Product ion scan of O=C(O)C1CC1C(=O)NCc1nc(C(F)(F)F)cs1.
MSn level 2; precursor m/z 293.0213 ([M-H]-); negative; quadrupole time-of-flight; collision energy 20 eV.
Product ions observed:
81.976 6
112.041 3 C5H6NO2-
113.025 3 C5H5O3-
131.972 12 C4F2NS-
151.979 100 C4HF3NS-
195.036 5
200.993 5
215.043 5
249.032 6 C9H8F3N2OS-
273.013 6 C10H7F2N2O3S-
293.022 52 C10H8F3N2O3S-
CCS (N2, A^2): 168.4
